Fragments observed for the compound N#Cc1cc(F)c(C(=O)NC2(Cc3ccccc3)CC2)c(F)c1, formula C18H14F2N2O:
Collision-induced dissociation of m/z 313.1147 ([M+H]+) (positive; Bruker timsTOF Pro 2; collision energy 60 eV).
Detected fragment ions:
Peak	m/z	rel. int.	assignment
1	88.019	45
2	91.055	31
3	111.005	11	C6HF2+
4	115.055	7
5	116.062	8	C9H8+
6	118.009	6	C7HFN+
7	138.015	49	C7H2F2N+
8	166.015	100
